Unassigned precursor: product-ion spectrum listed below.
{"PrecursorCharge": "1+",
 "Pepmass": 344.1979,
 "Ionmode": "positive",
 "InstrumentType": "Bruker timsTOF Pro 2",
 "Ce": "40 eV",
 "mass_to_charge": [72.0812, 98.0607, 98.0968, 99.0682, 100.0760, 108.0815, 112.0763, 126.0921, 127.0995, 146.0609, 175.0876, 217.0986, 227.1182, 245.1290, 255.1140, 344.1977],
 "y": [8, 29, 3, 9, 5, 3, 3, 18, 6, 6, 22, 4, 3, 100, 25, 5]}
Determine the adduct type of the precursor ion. [M+H]+. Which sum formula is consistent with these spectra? C19H25N3O3. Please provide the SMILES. C1CCCN1C(=O)C1(O)CCCN(CCOc2cccc(C#N)c2)C1.
